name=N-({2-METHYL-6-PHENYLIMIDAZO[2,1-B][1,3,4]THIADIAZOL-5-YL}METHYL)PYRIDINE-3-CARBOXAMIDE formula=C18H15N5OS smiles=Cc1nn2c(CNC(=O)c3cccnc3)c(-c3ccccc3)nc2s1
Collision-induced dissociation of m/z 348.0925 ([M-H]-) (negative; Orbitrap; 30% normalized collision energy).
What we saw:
productMz: [57.975, 148.022, 159.044, 175.034, 185.047, 210.047, 214.045, 280.056, 307.066, 348.093]
rel_int: [82, 13, 36, 53, 14, 14, 100, 14, 19, 32]
ion: [null, null, null, null, null, null, "C11H8N3S-", null, null, "C18H14N5OS-"]
